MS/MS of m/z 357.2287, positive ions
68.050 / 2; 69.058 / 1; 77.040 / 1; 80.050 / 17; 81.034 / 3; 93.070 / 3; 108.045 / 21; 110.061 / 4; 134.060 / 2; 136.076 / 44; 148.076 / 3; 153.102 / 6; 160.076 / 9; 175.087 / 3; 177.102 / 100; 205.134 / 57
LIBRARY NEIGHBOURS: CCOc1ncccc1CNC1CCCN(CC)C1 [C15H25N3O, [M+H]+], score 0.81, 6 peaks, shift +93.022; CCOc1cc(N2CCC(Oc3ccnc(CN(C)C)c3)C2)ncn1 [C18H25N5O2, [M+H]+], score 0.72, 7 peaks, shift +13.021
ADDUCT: [M+H]+
CANDIDATE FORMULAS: C20H28N4O2 (+0.6 ppm), C14H34Cl2N6 (-2.2 ppm), C17H32ClF3N2 (+2.3 ppm), C14H30F2N4O4 (-5.9 ppm), C13H33FN6S2 (+6.2 ppm); 33 CHNOPSFCl formulas within 10 ppm
FORMULA: C20H28N4O2
PRECURSOR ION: C20H29N4O2+
FRAGMENTS: 205.134 C12H17N2O+; 177.102 C10H13N2O+; 136.076 C8H10NO+
SMILES: CCOc1cccc(CN2CCC(Oc3ccnc(CN(C)C)c3)C2)n1
NAME: {[4-({1-[(6-ethoxypyridin-2-yl)methyl]pyrrolidin-3-yl}oxy)pyridin-2-yl]methyl}dimethylamine
INSTRUMENT: Bruker timsTOF Pro 2
COLLISION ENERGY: 40 eV
CCS: 181.3
